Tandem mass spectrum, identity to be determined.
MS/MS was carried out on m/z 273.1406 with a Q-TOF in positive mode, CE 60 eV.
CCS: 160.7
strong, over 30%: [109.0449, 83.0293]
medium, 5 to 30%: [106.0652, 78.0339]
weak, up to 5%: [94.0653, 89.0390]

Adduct [M+H]+ -> M = 273.1406 - 1.0073 = 272.1333 Da
Elemental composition C16H17FN2O (+3.1 ppm, RDBE 9), picked from 19 formulas within 10 ppm.
Formulas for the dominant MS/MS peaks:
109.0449 C7H6F+, loss of C9H12N2O; fluorobenzyl
106.0652 C7H8N+, loss of C9H10FNO
94.0653 C6H8N+, loss of C10H10FNO
89.0390 C7H5+, loss of C9H13FN2O
78.0339 C5H4N+, loss of C11H14FNO
Hence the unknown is CC(=O)N(CCc1ccccn1)Cc1ccc(F)cc1, corresponding to C16H17FN2O.
